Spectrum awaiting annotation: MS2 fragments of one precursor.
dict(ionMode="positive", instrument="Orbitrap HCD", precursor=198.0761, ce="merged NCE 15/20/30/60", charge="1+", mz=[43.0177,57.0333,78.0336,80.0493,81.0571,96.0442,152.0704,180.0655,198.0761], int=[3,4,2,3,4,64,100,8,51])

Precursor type [M+H]+; M(neutral) = 198.0761 - 1.0073 = 197.0688 Da.
Only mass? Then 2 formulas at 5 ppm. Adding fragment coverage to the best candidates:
C9H11NO4 +0.1 ppm, 100%
C7H13F2NOS +1.2 ppm, 10%
The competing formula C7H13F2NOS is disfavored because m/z 152.0704, explained by C9H11NO4 as C8H10NO2+, is not a subformula ion of it.
Best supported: C9H11NO4, mass error +0.1 ppm, RDBE 5.
Product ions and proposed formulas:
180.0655 C9H10NO3+, loss of water (H2O)
152.0704 C8H10NO2+, loss of formic acid (or H2O + CO) (CH2O2)
96.0442 C5H6NO+, loss of C4H6O3
81.0571 C5H7N+, loss of C4H5O4
57.0333 C3H5O+, loss of C6H7NO3
The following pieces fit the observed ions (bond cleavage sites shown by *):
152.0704 *C(C)(O)Cn1ccccc1=O
96.0442 *n1ccccc1=O
57.0333 *CC(*)(C)O
The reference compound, CC(O)(Cn1ccccc1=O)C(=O)O, has the formula C9H11NO4.
